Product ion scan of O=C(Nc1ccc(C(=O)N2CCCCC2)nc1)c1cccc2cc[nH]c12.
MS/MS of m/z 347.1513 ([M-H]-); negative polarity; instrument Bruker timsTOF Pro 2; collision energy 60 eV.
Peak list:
204.115 [100] C11H14N3O-
116.051 [29] C8H6N-
92.038 [22] C5H4N2-
120.033 [8] C6H4N2O-
93.046 [8] C5H5N2-
CCS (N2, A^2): 191.5
